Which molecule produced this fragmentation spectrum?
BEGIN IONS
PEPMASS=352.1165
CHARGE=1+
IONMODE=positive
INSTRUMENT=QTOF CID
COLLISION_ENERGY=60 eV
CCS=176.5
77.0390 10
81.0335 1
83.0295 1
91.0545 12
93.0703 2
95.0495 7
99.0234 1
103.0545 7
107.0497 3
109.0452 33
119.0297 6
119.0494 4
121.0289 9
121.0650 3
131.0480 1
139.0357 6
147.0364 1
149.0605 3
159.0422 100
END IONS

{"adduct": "[M+H]+", "precursor_ion": "C18H17F3NO3+", "fragments": "159.0422 C8H6F3+; 139.0357 C8H5F2+; 121.0289 C7H5O2+; 109.0452 C7H6F+; 103.0545 C8H7+; 95.0495 C6H7O+; 91.0545 C7H7+; 77.0390 C6H5+", "diagnostic_ions": "91.0545 = benzyl/tropylium, 77.0390 = phenyl", "formula": "C18H16F3NO3", "smiles": "O=C(Cc1cccc(C(F)(F)F)c1)NCC1COc2ccccc2O1", "name": "N-[(2,3-dihydro-1,4-benzodioxin-2-yl)methyl]-2-[3-(trifluoromethyl)phenyl]acetamide"}
